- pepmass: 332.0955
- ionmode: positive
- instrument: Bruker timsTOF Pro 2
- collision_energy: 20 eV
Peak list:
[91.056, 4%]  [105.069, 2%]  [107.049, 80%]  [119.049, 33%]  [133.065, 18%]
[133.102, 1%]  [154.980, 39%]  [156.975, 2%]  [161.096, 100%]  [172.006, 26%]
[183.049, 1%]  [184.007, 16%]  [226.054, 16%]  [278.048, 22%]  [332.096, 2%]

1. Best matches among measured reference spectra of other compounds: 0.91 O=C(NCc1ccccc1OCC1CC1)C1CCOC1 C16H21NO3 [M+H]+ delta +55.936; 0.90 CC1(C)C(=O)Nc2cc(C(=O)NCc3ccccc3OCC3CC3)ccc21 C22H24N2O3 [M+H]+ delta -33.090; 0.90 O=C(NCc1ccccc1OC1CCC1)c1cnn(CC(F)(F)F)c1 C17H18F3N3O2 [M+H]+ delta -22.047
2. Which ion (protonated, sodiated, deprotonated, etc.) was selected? [M+H]+
3. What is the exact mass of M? 331.0878
4. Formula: C17H17NO4S
5. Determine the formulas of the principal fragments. 278.048 C13H12NO4S+, 184.007 C7H6NO3S+, 172.006 C6H6NO3S+, 161.096 C11H13O+, 154.980 C6H3O3S+, 133.065 C9H9O+, 119.049 C8H7O+, 107.049 C7H7O+
6. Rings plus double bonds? 10
7. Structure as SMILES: C(=O)(NCc1ccccc1OC1CCC1)c1ccc(C(=O)O)s1
8. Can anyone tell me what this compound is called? 5-{[(2-cyclobutoxyphenyl)methyl]carbamoyl}thiophene-2-carboxylic acid
